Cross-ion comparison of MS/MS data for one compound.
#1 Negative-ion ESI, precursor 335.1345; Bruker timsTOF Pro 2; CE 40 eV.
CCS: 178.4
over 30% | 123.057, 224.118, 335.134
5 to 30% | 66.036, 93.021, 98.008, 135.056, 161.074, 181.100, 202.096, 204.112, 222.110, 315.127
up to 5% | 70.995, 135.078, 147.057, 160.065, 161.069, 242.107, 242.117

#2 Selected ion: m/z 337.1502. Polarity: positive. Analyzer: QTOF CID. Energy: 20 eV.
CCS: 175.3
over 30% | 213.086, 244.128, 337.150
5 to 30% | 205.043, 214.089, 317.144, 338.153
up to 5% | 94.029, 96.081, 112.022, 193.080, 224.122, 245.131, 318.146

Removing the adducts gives 336.1418 from 335.1345 as [M-H]-, 336.1429 from 337.1502 as [M+H]+.
- What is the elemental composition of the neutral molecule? C16H21FN4OS
- Peak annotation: from the [M-H]- precursor, 315.127 C16H19N4OS-, 204.112 C11H14N3O-, 202.096 C11H12N3O-, 135.056 C7H7N2O-, 123.057 C6H7N2O-
- SMILES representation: Cc1nc(CN2CC(F)CC2CN(C)C(=O)c2cc[nH]c2)cs1
